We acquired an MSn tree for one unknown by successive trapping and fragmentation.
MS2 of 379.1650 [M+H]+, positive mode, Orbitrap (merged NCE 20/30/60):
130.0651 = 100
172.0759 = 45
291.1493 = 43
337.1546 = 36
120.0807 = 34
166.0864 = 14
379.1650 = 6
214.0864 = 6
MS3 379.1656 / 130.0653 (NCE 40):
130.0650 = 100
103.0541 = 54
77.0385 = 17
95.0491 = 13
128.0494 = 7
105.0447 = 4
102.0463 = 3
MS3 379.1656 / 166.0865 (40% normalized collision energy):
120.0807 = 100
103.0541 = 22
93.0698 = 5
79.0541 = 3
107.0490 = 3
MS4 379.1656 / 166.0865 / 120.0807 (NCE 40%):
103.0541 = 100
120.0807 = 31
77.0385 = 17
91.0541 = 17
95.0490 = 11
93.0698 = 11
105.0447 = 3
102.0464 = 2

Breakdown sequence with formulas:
C22H23N2O4+, minus C13H15NO4 gives C9H8N+
C22H23N2O4+, minus C13H11NO2 gives C9H12NO2+, minus CH2O2 gives C8H10N+
Q: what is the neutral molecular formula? C22H22N2O4
In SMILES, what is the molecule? O=C(O)C(Cc1ccccc1)NC(=O)CCn1cc(C(C)=O)c2ccccc21
What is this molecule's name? EiM08-13451
